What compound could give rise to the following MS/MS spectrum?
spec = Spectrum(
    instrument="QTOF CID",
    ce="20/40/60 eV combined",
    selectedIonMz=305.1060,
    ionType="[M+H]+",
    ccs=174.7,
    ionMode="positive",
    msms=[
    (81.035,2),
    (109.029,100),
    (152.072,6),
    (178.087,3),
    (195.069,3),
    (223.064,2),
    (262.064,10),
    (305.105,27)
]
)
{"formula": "C16H17ClN2O2", "smiles": "Cc1ccoc1C(=O)N1CCN(c2cccc(Cl)c2)CC1"}
